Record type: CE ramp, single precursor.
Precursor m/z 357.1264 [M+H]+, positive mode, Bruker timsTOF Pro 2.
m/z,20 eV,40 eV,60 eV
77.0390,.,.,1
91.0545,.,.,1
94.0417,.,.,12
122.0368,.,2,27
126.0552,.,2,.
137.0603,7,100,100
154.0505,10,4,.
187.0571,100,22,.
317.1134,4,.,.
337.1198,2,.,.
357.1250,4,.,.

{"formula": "C16H18F2N2O5", "smiles": "N(Cc1ccc(OC(F)F)c(OC)c1)C(=O)CCN1C(=O)CCC1=O"}
